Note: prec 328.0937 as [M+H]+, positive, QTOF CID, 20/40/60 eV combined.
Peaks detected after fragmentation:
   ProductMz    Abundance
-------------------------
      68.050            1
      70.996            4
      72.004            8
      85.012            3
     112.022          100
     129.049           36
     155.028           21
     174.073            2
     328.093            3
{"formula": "C14H15F2N3O2S", "smiles": "Cc1csc(CNC(=O)NCCOc2ccc(F)c(F)c2)n1", "name": "1-[2-(3,4-difluorophenoxy)ethyl]-3-[(4-methyl-1,3-thiazol-2-yl)methyl]urea"}
